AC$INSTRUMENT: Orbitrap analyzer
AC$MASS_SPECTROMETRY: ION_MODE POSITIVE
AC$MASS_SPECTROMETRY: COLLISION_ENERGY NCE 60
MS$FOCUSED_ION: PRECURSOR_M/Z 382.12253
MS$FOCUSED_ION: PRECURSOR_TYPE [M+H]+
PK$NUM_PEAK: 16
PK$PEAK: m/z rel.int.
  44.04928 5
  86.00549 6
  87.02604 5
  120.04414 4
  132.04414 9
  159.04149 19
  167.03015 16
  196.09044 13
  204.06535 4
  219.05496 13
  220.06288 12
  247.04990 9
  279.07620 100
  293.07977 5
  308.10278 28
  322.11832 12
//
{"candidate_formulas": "C15H22F3N3OS2 (-1.0 ppm), C20H19N3O3S (+1.4 ppm), C18H24NO4PS (-2.9 ppm), C12H23F3NO7P (-3.1 ppm); 65 CHNOPSFCl formulas within 5 ppm", "formula": "C20H19N3O3S", "fragments": "322.11832 C18H16N3O3+; 308.10278 C17H14N3O3+; 293.07977 C16H11N3O3+; 279.07620 C16H11N2O3+; 247.04990 C15H7N2O2+; 220.06288 C14H8N2O+; 219.05496 C14H7N2O+; 86.00549 C3H4NS+", "rdbe": "13", "smiles": "COC(=O)c1ccc2c(=O)n(-c3ccccc3)c(N3CCSCC3)nc2c1"}
